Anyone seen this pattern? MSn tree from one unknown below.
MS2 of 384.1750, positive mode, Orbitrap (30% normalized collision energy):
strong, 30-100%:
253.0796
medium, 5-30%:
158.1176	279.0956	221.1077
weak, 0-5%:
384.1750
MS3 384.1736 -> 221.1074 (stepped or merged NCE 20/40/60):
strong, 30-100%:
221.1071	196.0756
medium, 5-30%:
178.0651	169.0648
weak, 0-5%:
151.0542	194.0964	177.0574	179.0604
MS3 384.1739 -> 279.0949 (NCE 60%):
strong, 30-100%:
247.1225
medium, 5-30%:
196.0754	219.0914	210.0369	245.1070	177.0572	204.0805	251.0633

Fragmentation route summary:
C21H26N3O2S+ -(C6H13NO2S)-> C15H13N2+
C21H26N3O2S+ -(C4H11NO2)-> C17H15N2S+
Q: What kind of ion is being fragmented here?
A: [M+H]+
Q: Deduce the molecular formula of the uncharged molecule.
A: C21H25N3O2S
Q: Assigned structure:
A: c1cccc2c1Sc1ccccc1C(N1CCN(CCOCCO)CC1)=N2
Q: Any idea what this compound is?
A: quetiapine
